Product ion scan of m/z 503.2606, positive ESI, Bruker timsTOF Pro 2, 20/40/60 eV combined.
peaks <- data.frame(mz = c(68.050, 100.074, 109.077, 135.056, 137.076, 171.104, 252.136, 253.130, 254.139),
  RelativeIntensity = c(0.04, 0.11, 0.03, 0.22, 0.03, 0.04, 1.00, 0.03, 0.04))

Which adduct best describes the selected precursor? [2M+H]+. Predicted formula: C12H17N3O3. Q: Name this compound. N-[(3-hydroxyoxolan-3-yl)methyl]-2,4-dimethylpyrimidine-5-carboxamide. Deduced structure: Cc1ncc(C(=O)NCC2(O)CCOC2)c(C)n1.
